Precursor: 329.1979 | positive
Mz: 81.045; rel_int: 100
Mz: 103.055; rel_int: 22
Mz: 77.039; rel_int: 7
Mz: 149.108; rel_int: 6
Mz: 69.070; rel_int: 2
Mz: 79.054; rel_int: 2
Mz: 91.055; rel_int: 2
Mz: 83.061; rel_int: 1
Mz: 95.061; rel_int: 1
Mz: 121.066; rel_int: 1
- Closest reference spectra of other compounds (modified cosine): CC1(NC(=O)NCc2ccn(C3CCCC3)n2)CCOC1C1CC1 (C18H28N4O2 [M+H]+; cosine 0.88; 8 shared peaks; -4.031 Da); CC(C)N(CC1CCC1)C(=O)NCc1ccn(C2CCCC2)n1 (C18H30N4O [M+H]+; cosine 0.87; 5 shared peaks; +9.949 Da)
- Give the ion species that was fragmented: [M+H]+
- Monoisotopic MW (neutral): 328.1899
- Assigned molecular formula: C18H24N4O2
- Identify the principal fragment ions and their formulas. 103.055 C8H7+, 81.045 C4H5N2+, 77.039 C6H5+
- Unsaturation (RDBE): 9
- Output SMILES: O=C(NCc1ccn(C2CCCC2)n1)NC(CO)c1ccccc1
- MS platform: Bruker timsTOF Pro 2
- CE: 60 eV
- Collision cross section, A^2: 182.2
